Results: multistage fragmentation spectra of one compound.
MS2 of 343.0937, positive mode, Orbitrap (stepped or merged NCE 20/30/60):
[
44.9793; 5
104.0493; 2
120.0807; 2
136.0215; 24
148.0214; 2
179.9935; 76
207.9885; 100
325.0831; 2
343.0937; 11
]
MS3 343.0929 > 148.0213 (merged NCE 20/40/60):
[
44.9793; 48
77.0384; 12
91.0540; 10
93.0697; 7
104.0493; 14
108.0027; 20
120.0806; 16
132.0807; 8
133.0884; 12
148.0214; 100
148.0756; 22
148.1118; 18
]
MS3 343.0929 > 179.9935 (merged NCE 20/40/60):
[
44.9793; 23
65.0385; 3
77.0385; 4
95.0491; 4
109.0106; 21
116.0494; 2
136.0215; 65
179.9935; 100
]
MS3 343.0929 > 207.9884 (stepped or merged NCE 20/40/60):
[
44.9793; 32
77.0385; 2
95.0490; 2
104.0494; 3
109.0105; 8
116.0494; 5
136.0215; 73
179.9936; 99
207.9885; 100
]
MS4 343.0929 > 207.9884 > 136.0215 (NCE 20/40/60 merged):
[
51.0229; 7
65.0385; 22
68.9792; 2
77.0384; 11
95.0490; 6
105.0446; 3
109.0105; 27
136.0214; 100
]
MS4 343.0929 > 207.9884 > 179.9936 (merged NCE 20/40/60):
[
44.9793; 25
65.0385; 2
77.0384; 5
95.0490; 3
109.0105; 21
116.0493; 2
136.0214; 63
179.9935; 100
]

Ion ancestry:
C18H19N2OS2+ -(C10H13NOS)-> C8H6NS+
C18H19N2OS2+ -(C10H13NO)-> C8H6NS2+
C18H19N2OS2+ -(C9H13N)-> C9H6NOS2+ -(C2OS)-> C7H6NS+
C18H19N2OS2+ -(C9H13N)-> C9H6NOS2+ -(CO)-> C8H6NS2+
1. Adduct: [M+H]+
2. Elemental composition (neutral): C18H18N2OS2
3. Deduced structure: CCc1cccc(C)c1NC(=O)CSc1nc2ccccc2s1
4. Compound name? 2-(1,3-benzothiazol-2-ylsulfanyl)-N-(2-ethyl-6-methylphenyl)acetamide
